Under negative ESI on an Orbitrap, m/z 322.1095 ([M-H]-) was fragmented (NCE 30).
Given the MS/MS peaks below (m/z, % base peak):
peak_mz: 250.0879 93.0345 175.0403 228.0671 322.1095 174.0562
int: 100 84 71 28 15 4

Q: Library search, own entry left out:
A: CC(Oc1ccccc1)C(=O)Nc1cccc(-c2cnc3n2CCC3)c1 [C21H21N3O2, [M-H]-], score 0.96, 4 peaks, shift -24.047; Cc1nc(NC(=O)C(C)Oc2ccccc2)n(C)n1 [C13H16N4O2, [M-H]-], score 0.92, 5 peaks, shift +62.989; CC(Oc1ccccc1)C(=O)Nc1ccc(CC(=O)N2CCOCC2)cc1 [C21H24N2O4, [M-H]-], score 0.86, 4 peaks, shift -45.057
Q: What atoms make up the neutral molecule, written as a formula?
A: C19H17NO4
Q: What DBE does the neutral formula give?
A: 12
Q: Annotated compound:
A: N-(4-methyl-2-oxo-2H-chromen-7-yl)-2-phenoxypropanamide
Q: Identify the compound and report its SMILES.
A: Cc1cc(=O)oc2cc(NC(=O)C(C)Oc3ccccc3)ccc12
